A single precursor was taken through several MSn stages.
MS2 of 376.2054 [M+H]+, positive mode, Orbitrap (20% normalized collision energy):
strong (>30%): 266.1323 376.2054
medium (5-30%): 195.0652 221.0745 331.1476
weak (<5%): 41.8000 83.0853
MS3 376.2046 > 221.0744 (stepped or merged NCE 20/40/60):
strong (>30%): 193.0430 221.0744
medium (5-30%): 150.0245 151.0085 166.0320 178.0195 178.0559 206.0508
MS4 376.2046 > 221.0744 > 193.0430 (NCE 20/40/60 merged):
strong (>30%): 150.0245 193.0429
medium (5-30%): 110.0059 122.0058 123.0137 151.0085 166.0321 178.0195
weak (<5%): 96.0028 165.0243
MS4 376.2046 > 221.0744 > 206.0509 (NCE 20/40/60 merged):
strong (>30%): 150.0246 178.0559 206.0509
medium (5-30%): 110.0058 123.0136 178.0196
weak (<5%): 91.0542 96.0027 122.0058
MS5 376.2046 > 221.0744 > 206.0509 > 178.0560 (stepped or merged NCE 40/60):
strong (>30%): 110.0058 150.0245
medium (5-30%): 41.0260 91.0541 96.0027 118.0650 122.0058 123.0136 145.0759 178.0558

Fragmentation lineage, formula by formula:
C20H30N3O2S+ -(C9H17NO)-> C11H13N2OS+ -(C2H4)-> C9H9N2OS+
C20H30N3O2S+ -(C9H17NO)-> C11H13N2OS+ -(CH3)-> C10H10N2OS+ -(CO)-> C9H10N2S+
Give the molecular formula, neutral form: C20H29N3O2S. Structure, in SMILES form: COc1ccc2sc(N(CCCN(C)C)C(=O)C3CCCCC3)nc2c1.
